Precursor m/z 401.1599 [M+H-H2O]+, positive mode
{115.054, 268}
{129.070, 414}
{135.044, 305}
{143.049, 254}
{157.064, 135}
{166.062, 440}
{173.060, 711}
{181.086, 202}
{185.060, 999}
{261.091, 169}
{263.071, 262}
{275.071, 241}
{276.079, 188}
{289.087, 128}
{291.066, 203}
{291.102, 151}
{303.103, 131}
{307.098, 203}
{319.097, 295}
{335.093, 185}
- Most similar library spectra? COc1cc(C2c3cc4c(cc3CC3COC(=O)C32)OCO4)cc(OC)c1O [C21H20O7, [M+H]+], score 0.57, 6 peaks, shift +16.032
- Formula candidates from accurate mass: C15H26N6O6S (-0.6 ppm), C22H26O8 (+1.0 ppm), C18H31ClF3O3P (-4.7 ppm); 81 CHNOPSFCl formulas within 5 ppm
- Candidate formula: C22H26O8
- Key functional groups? alcohol, methoxy, benzene ring
- Top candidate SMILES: COc1cc(C2c3cc4c(cc3C(O)C(CO)C2CO)OCO4)cc(OC)c1OC
- Which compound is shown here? Picropodophyllol
- Instrument: Orbitrap ID-X
- Which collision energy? 60% (normalized)
